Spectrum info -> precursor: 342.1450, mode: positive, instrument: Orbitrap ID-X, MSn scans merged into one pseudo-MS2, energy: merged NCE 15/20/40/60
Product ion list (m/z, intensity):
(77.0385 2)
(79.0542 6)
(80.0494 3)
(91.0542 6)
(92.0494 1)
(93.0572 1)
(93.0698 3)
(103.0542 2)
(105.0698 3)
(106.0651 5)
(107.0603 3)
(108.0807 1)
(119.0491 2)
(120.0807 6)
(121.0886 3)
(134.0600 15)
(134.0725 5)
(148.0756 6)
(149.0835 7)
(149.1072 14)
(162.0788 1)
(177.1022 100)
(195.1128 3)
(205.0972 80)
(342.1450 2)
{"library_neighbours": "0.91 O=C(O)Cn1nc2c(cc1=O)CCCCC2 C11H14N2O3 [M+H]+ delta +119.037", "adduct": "[M+H]+", "candidate_formulas": "C18H19N3O4 (+0.5 ppm), C11H19N9O2S (-1.5 ppm), C12H28N3O2PS2 (+4.9 ppm); 28 CHNOPSFCl formulas within 5 ppm", "formula": "C18H19N3O4", "precursor_ion": "C18H20N3O4+", "groups": "amide, benzene ring", "smiles": "c12cc(=O)n(CC(=O)Nc3ccc4c(c3)OCO4)nc1CCC(C)C2"}
